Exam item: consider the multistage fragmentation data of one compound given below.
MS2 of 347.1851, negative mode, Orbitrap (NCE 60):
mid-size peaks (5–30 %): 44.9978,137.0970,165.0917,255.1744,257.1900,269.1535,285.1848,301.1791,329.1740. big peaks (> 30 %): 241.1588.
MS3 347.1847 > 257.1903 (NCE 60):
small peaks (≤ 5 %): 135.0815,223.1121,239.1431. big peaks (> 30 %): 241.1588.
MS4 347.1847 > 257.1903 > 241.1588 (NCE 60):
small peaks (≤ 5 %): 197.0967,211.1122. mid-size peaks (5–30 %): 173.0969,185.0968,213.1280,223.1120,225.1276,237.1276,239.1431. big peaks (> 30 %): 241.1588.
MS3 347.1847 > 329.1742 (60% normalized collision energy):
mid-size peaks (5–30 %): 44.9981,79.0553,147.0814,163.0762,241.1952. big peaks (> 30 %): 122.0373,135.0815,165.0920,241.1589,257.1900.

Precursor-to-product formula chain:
C20H27O5- -(C2H2O4)-> C18H25O- -(CH4)-> C17H21O-
C20H27O5- -(H2O)-> C20H25O4-
{"adduct": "[M-H]-", "formula": "C20H28O5", "class": "Prenol lipids / Terpene lactones", "smiles": "C=C1CC2(C(=O)O)CC1CCC2C1(C)CCCC2(C)C(=O)OC(O)C21"}
